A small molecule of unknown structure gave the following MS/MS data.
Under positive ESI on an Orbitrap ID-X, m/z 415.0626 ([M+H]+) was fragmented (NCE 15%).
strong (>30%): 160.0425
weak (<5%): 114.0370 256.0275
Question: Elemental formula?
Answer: C16H18N2O7S2
Question: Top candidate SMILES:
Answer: CC1(C)SC2C(NC(=O)C(c3ccccc3)S(=O)(=O)O)C(=O)N2C1C(=O)O
Question: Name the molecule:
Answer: Sulbenicillin
